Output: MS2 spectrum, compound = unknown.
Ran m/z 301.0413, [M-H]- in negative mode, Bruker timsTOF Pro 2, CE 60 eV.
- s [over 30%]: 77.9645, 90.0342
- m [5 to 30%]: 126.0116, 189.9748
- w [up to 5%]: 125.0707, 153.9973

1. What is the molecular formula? C12H15ClN2O3S
2. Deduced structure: CC1NC(=O)CCC1NS(=O)(=O)c1ccccc1Cl
